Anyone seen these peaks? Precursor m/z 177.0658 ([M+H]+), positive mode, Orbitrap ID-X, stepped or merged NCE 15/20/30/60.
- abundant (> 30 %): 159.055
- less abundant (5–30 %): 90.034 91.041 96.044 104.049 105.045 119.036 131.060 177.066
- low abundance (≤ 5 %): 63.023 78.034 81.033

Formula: C9H8N2O2
Smiles: Cc1nc(C(=O)O)c2ccccn12
